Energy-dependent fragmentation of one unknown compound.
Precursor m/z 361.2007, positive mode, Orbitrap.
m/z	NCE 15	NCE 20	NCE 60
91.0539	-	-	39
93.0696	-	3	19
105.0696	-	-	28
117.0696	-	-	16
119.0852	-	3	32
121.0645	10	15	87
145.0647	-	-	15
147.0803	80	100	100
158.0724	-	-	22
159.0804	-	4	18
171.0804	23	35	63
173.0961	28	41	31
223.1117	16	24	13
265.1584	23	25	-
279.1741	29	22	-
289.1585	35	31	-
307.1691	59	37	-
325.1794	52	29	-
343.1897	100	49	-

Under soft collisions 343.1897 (C21H27O4+) leads; under hard collisions 147.0803 (C10H11O+) leads.
{"adduct": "[M+H]+", "fragments": "343.1897 C21H27O4+, 325.1794 C21H25O3+, 307.1691 C21H23O2+, 289.1585 C21H21O+, 279.1741 C20H23O+, 265.1584 C19H21O+, 223.1117 C16H15O+, 173.0961 C12H13O+", "formula": "C21H28O5", "class": "Steroids and steroid derivatives / Hydroxysteroids", "smiles": "CC12C=CC(=O)C=C1CCC1C2C(O)CC2(C)C1CCC2(O)C(=O)CO", "name": "prednisolone"}
